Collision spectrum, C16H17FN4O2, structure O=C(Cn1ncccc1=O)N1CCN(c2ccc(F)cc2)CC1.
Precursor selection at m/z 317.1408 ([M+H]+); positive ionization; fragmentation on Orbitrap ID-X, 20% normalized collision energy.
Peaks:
97.0395 (6, C4H5N2O+), 109.0396 (3, C5H5N2O+), 137.0344 (100, C6H5N2O2+), 181.1135 (94, C10H14FN2+), 317.1411 (12, C16H18FN4O2+)
